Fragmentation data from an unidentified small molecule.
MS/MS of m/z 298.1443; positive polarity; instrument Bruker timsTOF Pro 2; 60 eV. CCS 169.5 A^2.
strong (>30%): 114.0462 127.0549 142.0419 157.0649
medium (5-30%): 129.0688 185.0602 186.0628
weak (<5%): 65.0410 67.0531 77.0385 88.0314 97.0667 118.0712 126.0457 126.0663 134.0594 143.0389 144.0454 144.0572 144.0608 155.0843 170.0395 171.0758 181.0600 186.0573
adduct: [M+H-NH3]+
formula: C18H22N2O3
groups: amide, methoxy, primary amine, benzene ring
smiles: COc1ccc(C(=O)NCC2(N)CCOCC2)c2ccccc12
name: N-[(4-aminooxan-4-yl)methyl]-4-methoxynaphthalene-1-carboxamide
